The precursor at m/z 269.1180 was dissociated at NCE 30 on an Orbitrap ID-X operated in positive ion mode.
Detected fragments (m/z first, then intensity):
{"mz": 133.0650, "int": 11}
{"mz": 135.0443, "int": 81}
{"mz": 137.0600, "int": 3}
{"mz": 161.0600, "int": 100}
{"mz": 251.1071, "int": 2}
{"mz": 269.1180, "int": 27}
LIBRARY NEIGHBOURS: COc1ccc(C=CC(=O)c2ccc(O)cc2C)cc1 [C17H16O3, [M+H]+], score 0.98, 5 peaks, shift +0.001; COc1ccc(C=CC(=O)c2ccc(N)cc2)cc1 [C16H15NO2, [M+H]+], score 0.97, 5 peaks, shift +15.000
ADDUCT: [M+H]+
NEUTRAL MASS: 268.1099
FORMULA: C17H16O3
PRECURSOR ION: C17H17O3+
DIAGNOSTIC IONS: 135.0443 = methylenedioxybenzyl or methoxybenzoyl
SMILES: COc1ccc(C=CC(=O)c2ccc(OC)cc2)cc1
NAME: 4,4'-Dimethoxychalcone
